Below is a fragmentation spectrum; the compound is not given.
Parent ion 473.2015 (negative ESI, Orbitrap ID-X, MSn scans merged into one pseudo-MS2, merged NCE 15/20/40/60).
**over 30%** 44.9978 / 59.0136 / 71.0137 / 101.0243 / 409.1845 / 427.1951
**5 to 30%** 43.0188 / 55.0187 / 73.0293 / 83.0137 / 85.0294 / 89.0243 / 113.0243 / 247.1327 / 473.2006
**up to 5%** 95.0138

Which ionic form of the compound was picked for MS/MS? [M+HCOO]-. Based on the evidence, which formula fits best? C21H32O9. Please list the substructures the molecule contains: lactone, alcohol, glycoside. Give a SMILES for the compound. C=C1C(=O)OC2CC(C)=C(C(C)CCCOC3OC(CO)C(O)C(O)C3O)C(O)C12.
